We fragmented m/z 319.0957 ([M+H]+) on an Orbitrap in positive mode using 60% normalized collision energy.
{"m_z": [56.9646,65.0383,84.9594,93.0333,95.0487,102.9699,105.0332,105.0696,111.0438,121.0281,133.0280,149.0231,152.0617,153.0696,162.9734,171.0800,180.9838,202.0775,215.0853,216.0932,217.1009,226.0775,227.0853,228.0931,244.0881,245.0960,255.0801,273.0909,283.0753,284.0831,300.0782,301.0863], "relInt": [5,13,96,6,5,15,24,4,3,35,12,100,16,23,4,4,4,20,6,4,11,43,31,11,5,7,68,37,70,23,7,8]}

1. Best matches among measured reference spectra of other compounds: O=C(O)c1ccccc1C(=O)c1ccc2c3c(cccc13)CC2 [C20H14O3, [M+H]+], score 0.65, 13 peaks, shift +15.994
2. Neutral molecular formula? C20H14O4
3. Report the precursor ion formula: C20H15O4+
4. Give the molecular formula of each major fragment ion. 283.0753 C20H11O2+, 255.0801 C19H11O+, 149.0231 C8H5O3+
5. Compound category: Benzophenones
6. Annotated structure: C(=O)(O)c1ccccc1C(=O)c1ccc(O)c(-c2ccccc2)c1
7. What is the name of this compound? Fendizoic acid
